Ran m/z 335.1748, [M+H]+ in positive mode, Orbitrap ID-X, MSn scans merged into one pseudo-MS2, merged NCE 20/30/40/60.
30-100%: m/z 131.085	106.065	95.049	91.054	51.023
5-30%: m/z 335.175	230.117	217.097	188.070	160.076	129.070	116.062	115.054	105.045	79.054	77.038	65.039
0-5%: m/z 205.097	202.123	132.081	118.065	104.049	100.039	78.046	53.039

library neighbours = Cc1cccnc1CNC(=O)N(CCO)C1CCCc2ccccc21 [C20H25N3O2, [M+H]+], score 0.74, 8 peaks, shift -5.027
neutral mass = 334.1681
candidate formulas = C18H26ClF3 (0.0 ppm), C13H23F5N2O2 (-1.3 ppm), C21H22N2O2 (-1.8 ppm); 19 CHNOPSFCl formulas within 5 ppm
formula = C21H22N2O2
precursor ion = C21H23N2O2+
fragments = 230.117 C14H16NO2+; 217.097 C12H13N2O2+; 131.085 C10H11+; 106.065 C7H8N+; 95.049 C6H7O+; 91.054 C7H7+; 77.038 C6H5+; 51.023 C4H3+
smiles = O=C(NCC1CC1c1ccccc1)C1CC(=O)N(c2ccccc2)C1
